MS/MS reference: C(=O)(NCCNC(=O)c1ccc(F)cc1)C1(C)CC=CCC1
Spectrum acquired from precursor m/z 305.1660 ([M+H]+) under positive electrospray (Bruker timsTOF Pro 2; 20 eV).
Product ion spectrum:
67.0542 2 "C5H7+"
95.0857 100 "C7H11+"
123.0244 2 "C7H4FO+"
140.1075 10 "C8H14NO+"
165.0831 20 "C9H10FN2+"
165.1397 6
166.0670 34 "C9H9FNO+"
166.1234 8
183.0936 12 "C9H12FN2O+"
305.1666 59 "C17H22FN2O2+"
CCS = 174.7
